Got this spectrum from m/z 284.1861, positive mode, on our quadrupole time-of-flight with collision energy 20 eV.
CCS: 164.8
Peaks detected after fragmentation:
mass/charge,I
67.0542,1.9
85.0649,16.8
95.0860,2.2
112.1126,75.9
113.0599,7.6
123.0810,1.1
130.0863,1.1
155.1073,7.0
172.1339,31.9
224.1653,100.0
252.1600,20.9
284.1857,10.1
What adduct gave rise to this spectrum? [M+H]+. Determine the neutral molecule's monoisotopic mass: 283.1784. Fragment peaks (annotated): 252.1600 C14H22NO3+, 224.1653 C13H22NO2+, 172.1339 C9H18NO2+, 155.1073 C9H15O2+, 113.0599 C6H9O2+, 112.1126 C7H14N+, 85.0649 C5H9O+. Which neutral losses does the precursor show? CH4O (methanol) to 252.1600. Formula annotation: C15H25NO4. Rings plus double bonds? 4. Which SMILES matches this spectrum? COC(=O)C1(NC(=O)C2CCOCC2)CCCCCC1.
